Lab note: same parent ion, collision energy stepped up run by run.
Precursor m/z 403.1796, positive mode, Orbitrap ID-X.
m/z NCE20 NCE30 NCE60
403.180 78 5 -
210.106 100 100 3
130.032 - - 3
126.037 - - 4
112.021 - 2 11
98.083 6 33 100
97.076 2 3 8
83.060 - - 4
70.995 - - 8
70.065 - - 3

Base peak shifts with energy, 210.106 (C10H16N3S+) first, then 98.083 (C5H10N2+) at the top of the ramp.
adduct	[M+H]+
formula	C20H26N4O3S
smiles	CCOC(=O)c1ccccc1NC(=O)CN1CCN(Cc2csc(C)n2)CC1
